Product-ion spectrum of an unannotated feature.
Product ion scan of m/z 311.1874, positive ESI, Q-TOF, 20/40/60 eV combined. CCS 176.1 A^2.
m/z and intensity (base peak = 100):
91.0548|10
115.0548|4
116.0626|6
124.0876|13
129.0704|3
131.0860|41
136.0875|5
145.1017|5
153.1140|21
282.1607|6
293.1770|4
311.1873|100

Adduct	[M+H]+
Formula	C18H22N4O
Smiles	O=C(Cc1ccc2c(c1)CCC2)Nc1cn[nH]c1C1CCNC1
Name	2-(2,3-dihydro-1H-inden-5-yl)-N-[5-(pyrrolidin-3-yl)-1H-pyrazol-4-yl]acetamide
